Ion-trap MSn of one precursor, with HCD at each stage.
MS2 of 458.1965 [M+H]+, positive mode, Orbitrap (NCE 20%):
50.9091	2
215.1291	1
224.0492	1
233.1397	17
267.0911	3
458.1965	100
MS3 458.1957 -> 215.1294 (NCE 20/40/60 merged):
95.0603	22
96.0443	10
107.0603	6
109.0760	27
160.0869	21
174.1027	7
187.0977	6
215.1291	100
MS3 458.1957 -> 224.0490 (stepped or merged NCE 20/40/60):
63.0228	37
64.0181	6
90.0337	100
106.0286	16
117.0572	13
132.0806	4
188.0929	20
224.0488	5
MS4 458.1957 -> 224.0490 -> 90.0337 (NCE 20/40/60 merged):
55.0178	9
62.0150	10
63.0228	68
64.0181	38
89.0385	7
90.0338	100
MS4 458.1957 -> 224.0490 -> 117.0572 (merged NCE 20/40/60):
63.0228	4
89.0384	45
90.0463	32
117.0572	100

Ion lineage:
C21H28N7O3S+ -(C9H13N3O3S)-> C12H15N4+
C21H28N7O3S+ -(C12H18N4O)-> C9H10N3O2S+ -(C3H6N2O2S)-> C6H4N+
C21H28N7O3S+ -(C12H18N4O)-> C9H10N3O2S+ -(CH3N2O2S)-> C8H7N+
FORMULA: C21H27N7O3S
SMILES: CC(C)n1nnc2cc(S(=O)(=O)N(C)CC(=O)N3CCN(c4ccccn4)CC3)ccc21
